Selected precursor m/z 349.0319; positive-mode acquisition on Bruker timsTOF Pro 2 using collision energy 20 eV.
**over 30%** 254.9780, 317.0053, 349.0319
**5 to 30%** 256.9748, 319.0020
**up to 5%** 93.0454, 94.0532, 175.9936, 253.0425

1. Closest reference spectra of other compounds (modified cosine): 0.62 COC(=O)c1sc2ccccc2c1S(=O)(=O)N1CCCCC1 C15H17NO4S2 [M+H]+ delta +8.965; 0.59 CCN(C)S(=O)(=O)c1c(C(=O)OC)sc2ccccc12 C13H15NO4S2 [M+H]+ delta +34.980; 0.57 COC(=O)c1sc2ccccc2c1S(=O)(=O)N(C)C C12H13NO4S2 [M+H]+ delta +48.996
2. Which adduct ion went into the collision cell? [M+H]+
3. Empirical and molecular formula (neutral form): C15H12N2O4S2
4. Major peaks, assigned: 317.0053 C14H9N2O3S2+; 254.9780 C10H7O4S2+
5. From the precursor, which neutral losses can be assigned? CH4O (methanol) to 317.0053
6. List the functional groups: ester, methoxy, sulfonamide, benzene ring, pyridine, thiophene
7. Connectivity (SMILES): COC(=O)c1sc2ccccc2c1S(=O)(=O)Nc1cccnc1
